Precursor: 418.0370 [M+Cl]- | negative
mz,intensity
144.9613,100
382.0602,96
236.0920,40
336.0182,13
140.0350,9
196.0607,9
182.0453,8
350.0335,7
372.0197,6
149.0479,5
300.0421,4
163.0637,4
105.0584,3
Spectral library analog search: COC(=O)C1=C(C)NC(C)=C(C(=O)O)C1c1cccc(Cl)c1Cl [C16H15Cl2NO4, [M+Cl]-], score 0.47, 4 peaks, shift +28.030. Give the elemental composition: C18H19Cl2NO4. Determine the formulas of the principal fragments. 382.0602 C18H18Cl2NO4-; 350.0335 C17H14Cl2NO3-; 336.0182 C16H12Cl2NO3-; 300.0421 C16H11ClNO3-; 236.0920 C12H14NO4-; 196.0607 C9H10NO4-; 149.0479 C8H7NO2-; 144.9613 C6H3Cl2-. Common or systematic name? felodipine. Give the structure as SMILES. CCOC(=O)C1=C(C)NC(C)=C(C(=O)OC)C1c1cccc(Cl)c1Cl. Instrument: Orbitrap ID-X, MSn scans merged into one pseudo-MS2. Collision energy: stepped or merged NCE 15/20/40/60.
